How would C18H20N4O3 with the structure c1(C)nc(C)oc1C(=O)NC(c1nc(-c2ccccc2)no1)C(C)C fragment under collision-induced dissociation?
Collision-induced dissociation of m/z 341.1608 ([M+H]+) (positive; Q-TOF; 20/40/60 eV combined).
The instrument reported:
LOW: m/z 104.050, 158.097, 201.103
MID: m/z 96.045, 98.061
HIGH: m/z 124.040, 195.114, 341.162
